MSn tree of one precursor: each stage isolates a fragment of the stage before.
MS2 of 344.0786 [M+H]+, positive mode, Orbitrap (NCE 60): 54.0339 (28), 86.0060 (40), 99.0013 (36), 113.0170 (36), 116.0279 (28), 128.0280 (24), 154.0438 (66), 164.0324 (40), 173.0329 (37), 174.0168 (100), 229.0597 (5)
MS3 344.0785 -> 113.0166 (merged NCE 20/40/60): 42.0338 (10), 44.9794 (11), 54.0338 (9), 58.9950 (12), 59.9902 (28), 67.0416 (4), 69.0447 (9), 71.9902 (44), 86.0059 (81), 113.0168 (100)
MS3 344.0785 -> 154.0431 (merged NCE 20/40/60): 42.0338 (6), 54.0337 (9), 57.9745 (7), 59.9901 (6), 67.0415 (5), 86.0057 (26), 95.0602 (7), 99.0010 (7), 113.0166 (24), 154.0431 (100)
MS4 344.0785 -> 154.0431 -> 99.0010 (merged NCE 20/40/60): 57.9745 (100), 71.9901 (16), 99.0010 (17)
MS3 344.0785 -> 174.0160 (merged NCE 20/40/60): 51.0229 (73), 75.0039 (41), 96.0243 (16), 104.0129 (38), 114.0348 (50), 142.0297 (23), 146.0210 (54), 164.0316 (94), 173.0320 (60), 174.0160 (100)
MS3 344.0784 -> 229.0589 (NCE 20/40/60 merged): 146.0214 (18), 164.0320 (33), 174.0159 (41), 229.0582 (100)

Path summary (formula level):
C13H13F3N5OS+ -(C9H8F3N3O)-> C4H5N2S+
C13H13F3N5OS+ -(C7H5F3N2O)-> C6H8N3S+ -(C3H5N)-> C3H3N2S+
C13H13F3N5OS+ -(C6H10N4S)-> C7H3F3NO+
C13H13F3N5OS+ -(C3H5N3S)-> C10H8F3N2O+
What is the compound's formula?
C13H12F3N5OS
Best-matching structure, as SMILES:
C(F)(F)(F)c1ccc(C(=O)NC2CN(c3nnc(C)s3)C2)cn1
